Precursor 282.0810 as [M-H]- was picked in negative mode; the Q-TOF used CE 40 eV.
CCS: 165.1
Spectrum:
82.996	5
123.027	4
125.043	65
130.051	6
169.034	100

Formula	C13H17NO4S
Smiles	CC(Cc1cccs1)C(=O)N1CCOCC1C(=O)O
